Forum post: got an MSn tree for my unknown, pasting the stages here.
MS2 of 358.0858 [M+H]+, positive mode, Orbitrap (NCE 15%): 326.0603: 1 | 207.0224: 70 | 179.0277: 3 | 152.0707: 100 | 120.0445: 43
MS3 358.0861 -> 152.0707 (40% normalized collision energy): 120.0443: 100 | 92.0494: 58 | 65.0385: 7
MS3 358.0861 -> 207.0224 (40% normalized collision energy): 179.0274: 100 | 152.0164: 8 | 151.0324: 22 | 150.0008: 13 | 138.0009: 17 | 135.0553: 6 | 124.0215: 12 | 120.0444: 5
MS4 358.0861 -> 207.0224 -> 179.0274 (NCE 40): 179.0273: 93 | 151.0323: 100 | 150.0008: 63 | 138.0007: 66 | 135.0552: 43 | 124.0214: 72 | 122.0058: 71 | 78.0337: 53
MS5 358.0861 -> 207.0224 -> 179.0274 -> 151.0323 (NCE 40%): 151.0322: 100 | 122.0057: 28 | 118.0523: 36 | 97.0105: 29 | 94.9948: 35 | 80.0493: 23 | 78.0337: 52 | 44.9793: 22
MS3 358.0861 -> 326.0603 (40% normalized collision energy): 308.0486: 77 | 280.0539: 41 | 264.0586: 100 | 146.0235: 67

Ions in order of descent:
C17H16N3O4S+ -(C9H6N2O2S)-> C8H10NO2+
C17H16N3O4S+ -(C8H9NO2)-> C9H7N2O2S+ -(CO)-> C8H7N2OS+ -(CO)-> C7H7N2S+
C17H16N3O4S+ -(CH4O)-> C16H12N3O3S+
formula	C17H15N3O4S
smiles	COC(=O)c1ccccc1NC(=O)CSc1[nH]c(=O)cc(C)c1C#N
name	methyl 2-({[(3-cyano-4-methyl-6-oxo-1,6-dihydro-2-pyridinyl)sulfanyl]acetyl}amino)benzoate
